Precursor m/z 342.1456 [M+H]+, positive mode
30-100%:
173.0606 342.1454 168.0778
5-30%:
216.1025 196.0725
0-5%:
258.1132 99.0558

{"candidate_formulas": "C10H21ClFN7O3 (+1.4 ppm), C18H19N3O4 (+2.2 ppm), C10H20F5N3O4 (+2.7 ppm), C14H23F3NO3P (+4.6 ppm), C13H19F4N3O3 (+6.1 ppm); 55 CHNOPSFCl formulas within 10 ppm", "formula": "C18H19N3O4", "fragments": "216.1025 C13H14NO2+, 173.0606 C11H9O2+, 168.0778 C7H10N3O2+", "groups": "amide; benzene ring; morpholine; furan", "smiles": "Cc1nnc(C2CN(C(=O)c3oc4c(C)cccc4c3C)CCO2)o1", "instrument": "Bruker timsTOF Pro 2", "collision_energy": "20 eV", "ccs": "179.0"}
